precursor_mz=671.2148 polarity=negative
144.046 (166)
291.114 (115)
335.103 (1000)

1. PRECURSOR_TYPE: [2M-H]-
2. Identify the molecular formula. C19H16N2O4
3. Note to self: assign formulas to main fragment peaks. 335.103 C19H15N2O4-, 291.114 C18H15N2O2-, 144.046 C9H6NO-
4. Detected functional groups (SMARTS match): carboxylic acid; amide; benzene ring
5. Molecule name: 3-{[1-(5-phenyl-1,3-oxazol-2-yl)ethyl]carbamoyl}benzoic acid
6. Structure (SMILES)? c1ccccc1-c1cnc(C(C)NC(=O)c2cccc(C(=O)O)c2)o1
7. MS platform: Bruker timsTOF Pro 2
8. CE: 40 eV
9. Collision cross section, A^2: 247.1
